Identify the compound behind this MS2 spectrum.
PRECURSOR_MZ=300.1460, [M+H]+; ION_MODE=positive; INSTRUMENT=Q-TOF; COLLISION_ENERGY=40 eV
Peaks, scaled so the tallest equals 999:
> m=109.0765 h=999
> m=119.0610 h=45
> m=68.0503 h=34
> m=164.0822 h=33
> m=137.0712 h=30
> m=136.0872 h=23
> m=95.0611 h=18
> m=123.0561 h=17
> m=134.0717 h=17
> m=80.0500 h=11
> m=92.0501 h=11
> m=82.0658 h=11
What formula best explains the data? C15H17N5O2. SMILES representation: c1c(NC(=O)Cc2cn(C)nc2C)c(-c2ccco2)nn1C.
